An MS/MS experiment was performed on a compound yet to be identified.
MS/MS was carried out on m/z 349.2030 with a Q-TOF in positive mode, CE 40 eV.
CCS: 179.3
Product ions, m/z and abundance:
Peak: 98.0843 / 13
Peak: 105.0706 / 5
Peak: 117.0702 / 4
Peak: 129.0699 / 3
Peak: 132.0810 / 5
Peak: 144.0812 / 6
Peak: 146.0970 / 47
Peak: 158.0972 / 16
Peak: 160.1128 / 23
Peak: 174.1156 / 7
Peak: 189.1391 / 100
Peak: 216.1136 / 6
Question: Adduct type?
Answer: [M+H]+
Question: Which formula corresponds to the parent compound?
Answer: C21H24N4O
Question: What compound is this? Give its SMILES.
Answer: CN1CCN(Cc2nc3ccccc3c(=O)n2C)C(c2ccccc2)C1
